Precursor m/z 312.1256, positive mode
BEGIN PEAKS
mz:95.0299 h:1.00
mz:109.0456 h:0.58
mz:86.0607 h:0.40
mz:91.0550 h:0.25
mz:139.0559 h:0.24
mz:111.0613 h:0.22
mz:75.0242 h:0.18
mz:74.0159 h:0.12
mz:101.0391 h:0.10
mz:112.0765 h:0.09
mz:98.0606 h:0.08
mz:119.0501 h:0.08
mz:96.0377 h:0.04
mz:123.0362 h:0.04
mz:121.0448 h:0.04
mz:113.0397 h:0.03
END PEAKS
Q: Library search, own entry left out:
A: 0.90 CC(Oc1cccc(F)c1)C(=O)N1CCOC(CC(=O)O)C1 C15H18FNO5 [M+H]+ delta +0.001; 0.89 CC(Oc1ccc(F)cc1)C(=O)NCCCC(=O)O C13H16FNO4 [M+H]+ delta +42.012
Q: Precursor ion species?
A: [M+H]+
Q: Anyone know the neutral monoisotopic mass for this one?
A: 311.1169
Q: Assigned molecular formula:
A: C15H18FNO5
Q: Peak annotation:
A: 109.0456 C7H6F+, 95.0299 C6H4F+, 86.0607 C4H8NO+
Q: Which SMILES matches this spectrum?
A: CC(Oc1cccc(F)c1)C(=O)N1CCOCC1CC(=O)O
Q: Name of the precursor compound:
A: 2-{4-[2-(3-fluorophenoxy)propanoyl]morpholin-3-yl}acetic acid
Q: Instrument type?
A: Bruker timsTOF Pro 2
Q: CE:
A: 60 eV
